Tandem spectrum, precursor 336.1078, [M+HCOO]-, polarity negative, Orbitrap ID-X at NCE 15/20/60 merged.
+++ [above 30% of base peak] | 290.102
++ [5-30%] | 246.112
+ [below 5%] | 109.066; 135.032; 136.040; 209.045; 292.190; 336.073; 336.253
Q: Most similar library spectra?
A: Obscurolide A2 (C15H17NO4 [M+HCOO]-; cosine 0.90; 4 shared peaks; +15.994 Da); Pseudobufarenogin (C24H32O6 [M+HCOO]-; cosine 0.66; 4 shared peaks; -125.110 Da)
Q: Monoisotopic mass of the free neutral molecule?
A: 291.1107
Q: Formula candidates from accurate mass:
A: C16H18FNOS (+1.0 ppm), C15H17NO5 (-3.7 ppm), C13H16F3NO3 (+4.7 ppm); 13 CHNOPSFCl formulas within 5 ppm
Q: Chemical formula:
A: C15H17NO5
Q: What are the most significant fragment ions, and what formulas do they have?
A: 290.102 C15H16NO5-; 246.112 C14H16NO3-; 136.040 C7H6NO2-
Q: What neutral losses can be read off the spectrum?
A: CH2O2 (formic acid from the adduct) to 290.102
Q: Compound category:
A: Benzoic acids and derivatives
Q: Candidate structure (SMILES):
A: CC(O)C=CC1OC(=O)CC1Nc1ccc(C(=O)O)cc1
Q: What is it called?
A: Obscurolide A1
